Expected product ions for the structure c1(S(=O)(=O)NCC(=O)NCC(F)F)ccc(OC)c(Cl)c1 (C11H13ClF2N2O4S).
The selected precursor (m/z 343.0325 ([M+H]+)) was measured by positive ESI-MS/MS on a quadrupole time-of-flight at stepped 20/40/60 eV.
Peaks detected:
+++ (above 30% of base peak)	204.9723, 77.0387, 141.0104, 125.9872, 110.9998
++ (5-30%)	157.0056, 233.9991, 188.9773, 169.0165, 75.0228, 325.0225, 107.0128, 82.0464, 113.0155, 297.0278
Ion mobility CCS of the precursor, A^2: 176.1
